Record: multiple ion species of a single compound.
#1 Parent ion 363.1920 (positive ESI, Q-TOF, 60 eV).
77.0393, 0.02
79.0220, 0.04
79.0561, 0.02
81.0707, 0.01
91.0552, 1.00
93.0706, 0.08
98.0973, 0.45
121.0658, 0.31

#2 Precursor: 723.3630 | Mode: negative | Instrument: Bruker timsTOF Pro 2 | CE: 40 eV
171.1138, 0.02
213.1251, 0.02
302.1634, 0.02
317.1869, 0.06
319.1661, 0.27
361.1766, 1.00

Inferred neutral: 362.1847 from 363.1920 as [M+H]+; 362.1851 from 723.3630 as [2M-H]-
FORMULA: C19H26N2O5
FRAGMENTS: from the [2M-H]- precursor, 361.1766 C19H25N2O5-; 319.1661 C17H23N2O4-; 317.1869 C18H25N2O3-
SMILES: COc1ccccc1CC(=O)N1CCCC(N(CC(=O)O)C(C)=O)CC1
